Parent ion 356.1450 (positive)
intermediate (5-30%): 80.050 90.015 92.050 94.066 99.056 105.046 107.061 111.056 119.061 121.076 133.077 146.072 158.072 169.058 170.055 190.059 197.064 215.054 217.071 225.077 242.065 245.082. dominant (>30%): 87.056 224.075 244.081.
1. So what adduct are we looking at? [M+H]+
2. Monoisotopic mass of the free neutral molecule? 355.1368
3. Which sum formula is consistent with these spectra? C14H16F3N7O
4. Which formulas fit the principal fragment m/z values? 244.081 C9H9F3N5+, 217.071 C8H8F3N4+, 215.054 C8H6F3N4+, 111.056 C5H7N2O+, 107.061 C6H7N2+, 99.056 C4H7N2O+, 92.050 C6H6N+, 87.056 C3H7N2O+
5. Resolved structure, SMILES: Cc1c(N2CC(N3CCNC3=O)C2)nn2c(C(F)(F)F)nnc2c1C
6. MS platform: Bruker timsTOF Pro 2
7. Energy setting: 60 eV
8. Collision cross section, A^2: 175.2
